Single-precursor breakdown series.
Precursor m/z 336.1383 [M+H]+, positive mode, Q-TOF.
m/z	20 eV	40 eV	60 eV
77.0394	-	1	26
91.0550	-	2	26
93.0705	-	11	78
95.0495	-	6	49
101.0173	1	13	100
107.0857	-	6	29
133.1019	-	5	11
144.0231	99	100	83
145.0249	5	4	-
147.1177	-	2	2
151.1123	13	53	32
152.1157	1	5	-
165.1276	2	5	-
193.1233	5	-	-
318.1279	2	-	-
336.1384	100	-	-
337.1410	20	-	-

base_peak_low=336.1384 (C16H22N3O3S+); base_peak_high=101.0173 (C3H5N2S+)
Question: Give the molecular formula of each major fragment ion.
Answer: 151.1123 C10H15O+; 144.0231 C4H6N3OS+; 133.1019 C10H13+; 107.0857 C8H11+; 101.0173 C3H5N2S+; 95.0495 C6H7O+; 93.0705 C7H9+; 91.0550 C7H7+
Question: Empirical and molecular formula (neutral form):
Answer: C16H21N3O3S
Question: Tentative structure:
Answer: NC(=O)c1cnc(NC(=O)CC23CC4CC(CC(O)(C4)C2)C3)s1
